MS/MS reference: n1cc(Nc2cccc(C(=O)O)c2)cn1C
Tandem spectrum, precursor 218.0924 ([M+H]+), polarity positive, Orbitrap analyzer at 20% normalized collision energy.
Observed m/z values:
44.0493:9|71.0600:14|148.0388:4|159.0549:5|172.0867:15 <C10H10N3+>|173.0944:54 <C10H11N3+>|174.1024:4 <C10H12N3+>|177.0655:4|191.0811:5|200.0815:33 <C11H10N3O+>|218.0921:100 <C11H12N3O2+>
